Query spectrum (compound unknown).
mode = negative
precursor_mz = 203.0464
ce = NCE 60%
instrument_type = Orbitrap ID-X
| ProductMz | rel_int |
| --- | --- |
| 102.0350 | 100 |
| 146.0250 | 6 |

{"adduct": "[M-H]-", "formula": "C10H8N2O3", "smiles": "Cn1nc(C(=O)O)c2ccccc2c1=O"}
